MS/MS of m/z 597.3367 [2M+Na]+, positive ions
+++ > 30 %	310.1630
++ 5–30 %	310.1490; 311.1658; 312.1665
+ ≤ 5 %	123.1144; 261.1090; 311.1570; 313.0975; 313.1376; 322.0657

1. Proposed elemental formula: C14H25NO5
2. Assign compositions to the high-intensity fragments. 310.1630 C14H25NNaO5+
3. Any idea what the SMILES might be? COCC1(C(=O)N2CC(OC)C(OC)C2)CCOCC1
4. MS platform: Bruker timsTOF Pro 2
5. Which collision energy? 40 eV
6. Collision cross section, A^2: 234.9
